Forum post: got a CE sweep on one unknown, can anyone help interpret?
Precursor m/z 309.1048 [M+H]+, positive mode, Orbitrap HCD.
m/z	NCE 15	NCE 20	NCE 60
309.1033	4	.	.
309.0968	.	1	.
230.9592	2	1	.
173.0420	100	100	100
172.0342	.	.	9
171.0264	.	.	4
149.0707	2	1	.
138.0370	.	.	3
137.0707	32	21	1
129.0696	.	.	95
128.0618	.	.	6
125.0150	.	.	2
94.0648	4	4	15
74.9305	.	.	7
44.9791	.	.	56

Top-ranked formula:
C18H16N2OS
Resolved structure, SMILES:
O=C(NCc1ccccc1-c1ccsc1)Nc1ccccc1
